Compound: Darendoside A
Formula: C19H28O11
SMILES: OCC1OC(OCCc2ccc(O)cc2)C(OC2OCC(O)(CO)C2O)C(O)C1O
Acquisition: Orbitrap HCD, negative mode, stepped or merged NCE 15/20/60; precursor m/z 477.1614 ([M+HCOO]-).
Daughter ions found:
Ion m/z	59.013	71.013	73.029	85.029	89.024	99.008	101.024	113.024	119.050	149.045	299.112	431.154
Height	80	40	17	11	27	46	17	22	22	9	5	100
ion	C2H3O2-	C3H3O2-	C3H5O2-	C4H5O2-	C3H5O3-	C4H3O3-	C4H5O3-	C5H5O3-	C8H7O-	C5H9O5-	C14H19O7-	C19H27O11-
